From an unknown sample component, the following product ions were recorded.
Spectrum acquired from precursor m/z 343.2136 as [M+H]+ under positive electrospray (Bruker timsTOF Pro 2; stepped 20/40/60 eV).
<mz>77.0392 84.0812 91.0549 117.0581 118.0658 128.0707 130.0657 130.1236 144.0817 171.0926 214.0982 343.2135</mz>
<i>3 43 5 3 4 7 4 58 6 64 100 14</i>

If [M+H]+ is correct, the neutral compound is 343.2136 - 1.0073 = 342.2063 Da.
How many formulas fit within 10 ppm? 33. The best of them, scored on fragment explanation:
C11H28ClFN8O +1.3 ppm, 68%
C10H28FN8O2P +1.9 ppm, 94%
C19H26N4O2 +2.2 ppm, 100%
C9H24F2N10O2 +3.4 ppm, 94%
C11H30N6O4S +4.1 ppm, 68%
best_formula=C19H26N4O2 ppm_error=+2.2 rdbe=9
Fragment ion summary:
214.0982 C12H12N3O+, loss of C7H15NO
171.0926 C11H11N2+, loss of C8H16N2O2
130.1236 C7H16NO+, loss of C12H11N3O
128.0707 C6H10NO2+, loss of C13H17N3
84.0812 C5H10N+, loss of C14H17N3O2; tetrahydropyridinium (piperidine type)
77.0392 C6H5+, loss of C13H22N4O2; phenyl
Correct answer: N(CCc1ccn(-c2ccccc2)n1)C(=O)N1CCCC(OCC)C1 with formula C19H26N4O2
